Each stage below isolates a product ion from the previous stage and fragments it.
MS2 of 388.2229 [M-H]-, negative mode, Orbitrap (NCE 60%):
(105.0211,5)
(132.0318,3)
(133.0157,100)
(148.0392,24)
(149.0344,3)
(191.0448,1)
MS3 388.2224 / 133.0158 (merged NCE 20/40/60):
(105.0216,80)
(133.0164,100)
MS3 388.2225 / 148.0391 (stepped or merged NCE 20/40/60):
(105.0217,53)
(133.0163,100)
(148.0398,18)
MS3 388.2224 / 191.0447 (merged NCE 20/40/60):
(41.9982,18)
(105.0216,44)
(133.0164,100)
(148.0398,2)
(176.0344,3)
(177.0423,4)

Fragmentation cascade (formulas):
C21H30N3O4-, minus C12H23NO gives C9H7N2O3-
- Elemental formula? C21H31N3O4
- Please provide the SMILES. c1cc(C=NNC(=O)C2CCC(C(C)(C)C)CC2)cc(OC)c1OCC(N)=O
